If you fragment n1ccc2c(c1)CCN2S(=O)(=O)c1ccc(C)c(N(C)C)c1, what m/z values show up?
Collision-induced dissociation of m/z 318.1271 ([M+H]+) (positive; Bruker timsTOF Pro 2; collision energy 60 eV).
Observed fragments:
> 30 %	119.0608 [C7H7N2+] 93.0576 [C6H7N+]
5–30 %	118.0658 [C8H8N+] 92.0497 [C6H6N+] 91.0545 [C7H7+]
≤ 5 %	238.1349 132.0812 [C9H10N+] 121.0761 [C7H9N2+] 77.0392 [C6H5+] 67.0422
CCS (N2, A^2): 177.2
